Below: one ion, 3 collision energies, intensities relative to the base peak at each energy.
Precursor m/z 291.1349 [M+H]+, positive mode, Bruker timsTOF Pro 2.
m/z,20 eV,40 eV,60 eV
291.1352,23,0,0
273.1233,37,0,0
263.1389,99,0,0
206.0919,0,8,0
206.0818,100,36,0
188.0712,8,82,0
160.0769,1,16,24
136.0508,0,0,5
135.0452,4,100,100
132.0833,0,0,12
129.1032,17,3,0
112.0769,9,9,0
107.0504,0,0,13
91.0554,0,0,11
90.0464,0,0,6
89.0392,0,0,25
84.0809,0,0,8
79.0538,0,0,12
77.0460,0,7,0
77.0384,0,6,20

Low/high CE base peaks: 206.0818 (C11H12NO3+) / 135.0452 (C8H7O2+).
FRAGMENTS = 273.1233 C15H17N2O3+; 263.1389 C14H19N2O3+; 206.0818 C11H12NO3+; 188.0712 C11H10NO2+; 160.0769 C10H10NO+; 135.0452 C8H7O2+; 132.0833 C9H10N+; 129.1032 C6H13N2O+
FORMULA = C15H18N2O4
SMILES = CC1(C)C(=O)NCCN1C(=O)Cc1cccc(C(=O)O)c1
NAME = 3-[2-(2,2-dimethyl-3-oxopiperazin-1-yl)-2-oxoethyl]benzoic acid
